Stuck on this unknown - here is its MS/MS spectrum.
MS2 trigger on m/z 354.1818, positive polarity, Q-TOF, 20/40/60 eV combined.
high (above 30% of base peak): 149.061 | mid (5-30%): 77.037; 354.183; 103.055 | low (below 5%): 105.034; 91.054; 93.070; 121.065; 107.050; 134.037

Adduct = [M+H]+
Formula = C20H23N3O3
Smiles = CN1C(=O)CC(CNCc2cccc3c2OCCO3)C1c1cccnc1
Name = (4S,5R)-4-({[(2,3-dihydro-1,4-benzodioxin-5-yl)methyl]amino}methyl)-1-methyl-5-(pyridin-3-yl)pyrrolidin-2-one
